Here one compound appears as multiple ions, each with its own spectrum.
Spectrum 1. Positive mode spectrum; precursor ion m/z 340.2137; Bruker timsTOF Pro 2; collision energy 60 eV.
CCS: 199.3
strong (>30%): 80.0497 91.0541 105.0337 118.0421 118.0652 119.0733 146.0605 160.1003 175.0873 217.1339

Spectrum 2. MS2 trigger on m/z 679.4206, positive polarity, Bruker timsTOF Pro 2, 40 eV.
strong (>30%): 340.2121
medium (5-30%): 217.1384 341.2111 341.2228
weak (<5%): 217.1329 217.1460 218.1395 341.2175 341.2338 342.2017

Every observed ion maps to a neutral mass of 339.2064 from 340.2137 as [M+H]+; 339.2067 from 679.4206 as [2M+H]+.
MolecularFormula: C19H25N5O. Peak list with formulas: from the [M+H]+ precursor, 217.1339 C13H17N2O+, 146.0605 C9H8NO+, 119.0733 C8H9N+, 118.0652 C8H8N+, 105.0337 C7H5O+. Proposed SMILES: CCN1CCN(c2ccc(C(=O)N3CCc4[nH]ncc4C3)cc2)CC1.
